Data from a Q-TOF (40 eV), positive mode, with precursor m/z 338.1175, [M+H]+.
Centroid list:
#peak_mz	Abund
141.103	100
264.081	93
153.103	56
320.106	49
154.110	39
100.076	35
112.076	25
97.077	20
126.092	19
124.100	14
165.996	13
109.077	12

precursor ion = C15H20N3O4S+
formula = C15H19N3O4S
rdbe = 8
groups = alcohol, tertiary amine, nitrile, sulfonamide, benzene ring, piperazine, morpholine
name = 3-{[9a-(hydroxymethyl)-octahydropyrazino[2,1-c][1,4]oxazin-8-yl]sulfonyl}benzonitrile
smiles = N#Cc1cccc(S(=O)(=O)N2CCN3CCOCC3(CO)C2)c1
